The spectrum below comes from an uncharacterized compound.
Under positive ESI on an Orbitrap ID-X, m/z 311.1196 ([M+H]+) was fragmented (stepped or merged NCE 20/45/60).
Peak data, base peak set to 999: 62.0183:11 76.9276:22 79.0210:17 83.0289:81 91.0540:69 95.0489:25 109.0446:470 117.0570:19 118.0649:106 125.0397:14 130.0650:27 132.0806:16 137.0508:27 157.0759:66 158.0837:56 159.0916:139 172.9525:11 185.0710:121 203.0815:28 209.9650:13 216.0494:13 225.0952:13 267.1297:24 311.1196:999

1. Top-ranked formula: C18H15FN2O2
2. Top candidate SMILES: Cc1c(F)cccc1OC(=O)c1cnn(-c2ccccc2)c1C
3. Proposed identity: (3-fluoro-2-methylphenyl) 5-methyl-1-phenylpyrazole-4-carboxylate
